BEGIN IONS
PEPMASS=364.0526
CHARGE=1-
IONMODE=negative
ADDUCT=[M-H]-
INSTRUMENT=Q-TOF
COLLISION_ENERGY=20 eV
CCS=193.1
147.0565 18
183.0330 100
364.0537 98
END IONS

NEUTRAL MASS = 365.0601
FORMULA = C16H16ClN3O3S
RDBE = 10
SMILES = CC(=O)Nc1ccc(NC(=O)C(=O)NC(C)c2cccs2)cc1Cl
